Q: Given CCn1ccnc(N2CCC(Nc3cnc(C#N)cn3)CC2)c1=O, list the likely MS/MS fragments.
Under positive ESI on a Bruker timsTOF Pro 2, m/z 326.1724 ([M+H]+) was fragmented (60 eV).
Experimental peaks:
69.045:0.10 <C3H5N2+>,79.030:0.11 <C4H3N2+>,80.050:0.07 <C5H6N+>,95.024:0.08 <C4H3N2O+>,95.061:0.09 <C5H7N2+>,97.040:0.59 <C4H5N2O+>,112.051:0.06,123.056:0.07 <C6H7N2O+>,124.051:1.00 <C5H6N3O+>,125.071:0.12 <C6H9N2O+>,136.051:0.11 <C6H6N3O+>,150.067:0.65 <C7H8N3O+>,152.082:0.53 <C7H10N3O+>,162.067:0.16 <C8H8N3O+>,164.083:0.12 <C8H10N3O+>,178.098:0.15 <C9H12N3O+>
